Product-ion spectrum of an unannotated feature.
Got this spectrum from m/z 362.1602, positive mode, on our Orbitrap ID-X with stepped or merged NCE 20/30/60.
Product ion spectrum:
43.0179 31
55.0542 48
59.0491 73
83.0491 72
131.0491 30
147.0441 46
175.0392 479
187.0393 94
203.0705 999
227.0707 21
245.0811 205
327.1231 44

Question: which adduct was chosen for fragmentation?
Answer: [M+NH4]+
Question: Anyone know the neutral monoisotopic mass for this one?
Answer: 344.1260
Question: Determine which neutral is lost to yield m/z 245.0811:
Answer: C5H11NO2
Question: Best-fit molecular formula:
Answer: C19H20O6
Question: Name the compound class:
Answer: Coumarins and derivatives / Pyranocoumarins
Question: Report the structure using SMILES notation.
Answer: c1cc(=O)oc2c3c(ccc12)OC(C)(C)C(O)C3OC(=O)C(C)=CC
Question: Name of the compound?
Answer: Qianhucoumarin A
Question: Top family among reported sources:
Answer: Apiaceae
